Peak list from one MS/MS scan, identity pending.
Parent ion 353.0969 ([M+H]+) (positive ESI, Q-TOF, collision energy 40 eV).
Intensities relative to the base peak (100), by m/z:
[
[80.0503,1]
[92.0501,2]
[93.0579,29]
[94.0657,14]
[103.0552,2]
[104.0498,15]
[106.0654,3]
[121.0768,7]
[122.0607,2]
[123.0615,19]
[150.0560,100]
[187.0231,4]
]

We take [M+H]+, so the intact neutral weighs 353.0969 - 1.0073 = 352.0896 Da.
116 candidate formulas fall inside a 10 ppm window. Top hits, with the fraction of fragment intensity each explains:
C14H11F3N6O2 +0.2 ppm, 100%
C10H17ClN6O6 -0.5 ppm, 100%
C16H17FN2O4S +0.9 ppm, 100%
C9H12ClF3N10 +2.6 ppm, 100%
Fragments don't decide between C16H17FN2O4S and C14H11F3N6O2 here. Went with C16H17FN2O4S (+0.9 ppm, RDBE 9).
Formulas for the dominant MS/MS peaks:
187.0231 C8H8FO2S+, loss of C8H10N2O2
123.0615 C8H8F+, loss of C8H10N2O4S
106.0654 C7H8N+, loss of C9H10FNO4S
104.0498 C7H6N+, loss of C9H12FNO4S
Fragment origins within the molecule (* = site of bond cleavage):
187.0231 *S(=O)(=O)c1cc(C)c(F)c(C)c1
123.0615 *c1cc(C)c(F)c(C)c1
106.0654 *C(*)Cc1ccncc1
104.0498 *C(*)Cc1ccncc1
Everything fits 2-(4-fluoro-3,5-dimethylbenzenesulfonamido)-3-(pyridin-4-yl)propanoic acid, C16H17FN2O4S, SMILES Cc1cc(S(=O)(=O)NC(Cc2ccncc2)C(=O)O)cc(C)c1F.
